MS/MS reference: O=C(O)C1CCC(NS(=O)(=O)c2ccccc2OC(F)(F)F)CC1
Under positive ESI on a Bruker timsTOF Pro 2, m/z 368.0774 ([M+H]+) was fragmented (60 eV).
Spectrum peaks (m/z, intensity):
big peaks:
79.0548,81.0702 [C6H9+],95.0296
mid-size peaks:
75.0234 [C6H3+],77.0390 [C6H5+],83.0288,92.0260 [C6H4O+],111.0242
small peaks:
65.0392,74.0155 [C6H2+],93.0345
Ion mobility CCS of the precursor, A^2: 168.6
